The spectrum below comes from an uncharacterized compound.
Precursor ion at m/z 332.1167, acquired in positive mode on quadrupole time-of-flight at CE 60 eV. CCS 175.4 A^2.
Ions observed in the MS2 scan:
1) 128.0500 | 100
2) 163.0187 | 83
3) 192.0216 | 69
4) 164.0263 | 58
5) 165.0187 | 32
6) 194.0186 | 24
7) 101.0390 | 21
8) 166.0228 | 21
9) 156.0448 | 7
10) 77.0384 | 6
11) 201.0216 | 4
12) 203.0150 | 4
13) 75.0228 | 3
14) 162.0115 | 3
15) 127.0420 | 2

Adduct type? [M+H]+
Neutral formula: C17H18ClN3O2
Annotated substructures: amide; benzene ring; pyridine; pyrrolidine; aryl chloride
Name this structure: 1-(8-chloroquinoline-5-carbonyl)-N,N-dimethylpyrrolidine-2-carboxamide
Predicted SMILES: C1CCN(C(=O)c2ccc(Cl)c3ncccc23)C1C(=O)N(C)C
